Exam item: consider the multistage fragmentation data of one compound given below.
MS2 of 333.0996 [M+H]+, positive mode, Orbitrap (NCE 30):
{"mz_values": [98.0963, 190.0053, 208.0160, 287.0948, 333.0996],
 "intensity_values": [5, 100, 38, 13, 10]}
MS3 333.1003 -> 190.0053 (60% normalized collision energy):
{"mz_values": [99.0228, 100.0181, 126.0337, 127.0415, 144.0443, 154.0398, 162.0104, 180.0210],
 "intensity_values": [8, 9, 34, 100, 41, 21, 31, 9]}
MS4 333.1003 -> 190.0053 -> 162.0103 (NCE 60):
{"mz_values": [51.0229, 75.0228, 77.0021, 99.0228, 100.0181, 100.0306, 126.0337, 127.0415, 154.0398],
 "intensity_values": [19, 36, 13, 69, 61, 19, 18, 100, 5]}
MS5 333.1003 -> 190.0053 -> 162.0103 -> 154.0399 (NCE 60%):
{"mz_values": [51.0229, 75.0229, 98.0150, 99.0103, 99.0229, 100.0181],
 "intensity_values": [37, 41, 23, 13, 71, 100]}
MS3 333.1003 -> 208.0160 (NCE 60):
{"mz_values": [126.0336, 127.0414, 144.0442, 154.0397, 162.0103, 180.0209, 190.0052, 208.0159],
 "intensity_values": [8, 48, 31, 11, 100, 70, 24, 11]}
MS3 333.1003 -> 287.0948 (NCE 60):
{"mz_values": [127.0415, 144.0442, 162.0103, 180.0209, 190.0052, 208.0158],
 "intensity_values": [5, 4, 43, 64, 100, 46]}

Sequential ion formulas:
C17H18ClN2O3+ -(C7H13NO2)-> C10H5ClNO+ -(CO)-> C9H5ClN+
C17H18ClN2O3+ -(CH2O2)-> C16H16ClN2O+
formula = C17H17ClN2O3
smiles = O=C(O)C1(C)CCCN(C(=O)c2ccc(Cl)c3cccnc23)C1
